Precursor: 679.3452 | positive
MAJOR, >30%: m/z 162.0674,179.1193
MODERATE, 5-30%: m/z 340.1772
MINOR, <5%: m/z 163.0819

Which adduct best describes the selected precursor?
[2M+H]+
Q: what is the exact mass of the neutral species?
339.1695
Give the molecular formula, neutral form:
C18H21N5O2
MS2 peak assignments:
340.1772 C18H22N5O2+; 179.1193 C10H15N2O+; 162.0674 C8H8N3O+
What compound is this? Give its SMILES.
O=C(Nc1cnc(C2CC2)nc1)N1CCN(c2ccc(O)cc2)CC1
Instrument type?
Bruker timsTOF Pro 2
CE:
40 eV
CCS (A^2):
279.1
